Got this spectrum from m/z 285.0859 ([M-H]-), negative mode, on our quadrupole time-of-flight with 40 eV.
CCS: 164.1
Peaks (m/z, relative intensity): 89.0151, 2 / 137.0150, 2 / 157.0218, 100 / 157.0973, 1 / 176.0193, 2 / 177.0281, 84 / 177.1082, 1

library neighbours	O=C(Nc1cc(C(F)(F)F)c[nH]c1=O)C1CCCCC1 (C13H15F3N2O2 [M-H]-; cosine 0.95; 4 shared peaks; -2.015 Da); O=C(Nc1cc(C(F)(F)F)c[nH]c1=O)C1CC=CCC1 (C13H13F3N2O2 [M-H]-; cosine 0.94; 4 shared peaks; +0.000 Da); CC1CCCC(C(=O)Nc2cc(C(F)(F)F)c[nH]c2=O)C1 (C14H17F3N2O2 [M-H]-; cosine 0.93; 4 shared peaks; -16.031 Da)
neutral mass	286.0929
candidate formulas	C13H13F3N2O2 (+0.9 ppm), C11H24ClO2PS (+3.0 ppm), C12H18ClF3O2 (-5.5 ppm); 37 CHNOPSFCl formulas within 10 ppm
formula	C13H13F3N2O2
smiles	O=C(CC1C=CCC1)Nc1cc(C(F)(F)F)c[nH]c1=O
